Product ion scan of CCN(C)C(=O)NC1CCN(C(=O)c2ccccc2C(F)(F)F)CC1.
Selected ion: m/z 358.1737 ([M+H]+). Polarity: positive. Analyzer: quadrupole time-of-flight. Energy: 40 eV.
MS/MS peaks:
86.060 508 C4H8NO+
145.027 160 C7H4F3+
173.022 999 C8H4F3O+
182.042 95 C9H6F2NO+
236.087 21
279.094 208 C14H13F2N2O2+
Ion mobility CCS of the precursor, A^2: 173.8
